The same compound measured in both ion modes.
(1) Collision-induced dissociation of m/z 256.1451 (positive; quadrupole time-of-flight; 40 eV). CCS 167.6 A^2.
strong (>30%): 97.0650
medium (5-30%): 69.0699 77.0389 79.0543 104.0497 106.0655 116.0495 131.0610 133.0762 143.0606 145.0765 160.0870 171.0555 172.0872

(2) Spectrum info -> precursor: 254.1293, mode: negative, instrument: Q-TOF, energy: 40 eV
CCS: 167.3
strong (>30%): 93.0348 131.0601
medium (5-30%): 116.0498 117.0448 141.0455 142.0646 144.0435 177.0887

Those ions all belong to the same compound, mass 255.1378 from 256.1451 as [M+H]+, 255.1366 from 254.1293 as [M-H]-.
formula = C15H17N3O
fragments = from the [M+H]+ precursor, 143.0606 C9H7N2+, 97.0650 C6H9O+, 79.0543 C6H7+, 77.0389 C6H5+, 69.0699 C5H9+
smiles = CC1(C)CC1C(=O)Nc1cnn(-c2ccccc2)c1
